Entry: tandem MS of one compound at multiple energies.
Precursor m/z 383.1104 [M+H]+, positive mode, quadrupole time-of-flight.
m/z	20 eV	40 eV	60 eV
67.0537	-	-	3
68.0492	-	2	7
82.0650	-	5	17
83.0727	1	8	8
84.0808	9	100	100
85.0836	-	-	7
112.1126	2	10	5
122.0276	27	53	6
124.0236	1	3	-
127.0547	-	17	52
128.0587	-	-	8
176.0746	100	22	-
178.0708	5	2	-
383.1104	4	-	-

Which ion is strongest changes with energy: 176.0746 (C7H14NO2S+) at the low end, 84.0808 (C5H10N+) at the high end.
{"fragments": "176.0746 C7H14NO2S+; 127.0547 C10H7+; 122.0276 C3H8NO2S+; 84.0808 C5H10N+; 82.0650 C5H8N+", "formula": "C17H22N2O4S2", "smiles": "CCS(=O)(=O)N1CCC(NS(=O)(=O)c2ccc3ccccc3c2)CC1"}
